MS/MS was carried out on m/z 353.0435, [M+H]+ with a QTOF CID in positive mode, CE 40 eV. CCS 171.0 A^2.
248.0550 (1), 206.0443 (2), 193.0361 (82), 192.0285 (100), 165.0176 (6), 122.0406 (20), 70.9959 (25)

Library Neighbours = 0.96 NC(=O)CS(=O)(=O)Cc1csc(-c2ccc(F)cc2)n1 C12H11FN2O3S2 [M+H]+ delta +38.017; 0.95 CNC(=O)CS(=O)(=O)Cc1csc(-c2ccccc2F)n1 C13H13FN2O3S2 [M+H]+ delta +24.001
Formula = C15H13FN2O3S2
Precursor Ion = C15H14FN2O3S2+
Rdbe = 10
Smiles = c1(F)ccc(-c2nc(CS(=O)(=O)Cc3cc(C)no3)cs2)cc1
Name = 5-({[2-(4-fluorophenyl)-1,3-thiazol-4-yl]methanesulfonyl}methyl)-3-methyl-1,2-oxazole
